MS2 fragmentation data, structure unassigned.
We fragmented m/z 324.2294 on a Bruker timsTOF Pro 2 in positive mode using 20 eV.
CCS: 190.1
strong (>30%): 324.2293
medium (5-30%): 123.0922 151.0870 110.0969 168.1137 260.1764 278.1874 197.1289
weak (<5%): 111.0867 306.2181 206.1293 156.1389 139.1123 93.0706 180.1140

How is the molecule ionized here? [M+H]+. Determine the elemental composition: C17H29N3O3. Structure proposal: CCOC1CC(O)(CNC(=O)Cc2c(C)nn(C)c2C)C1(C)C.
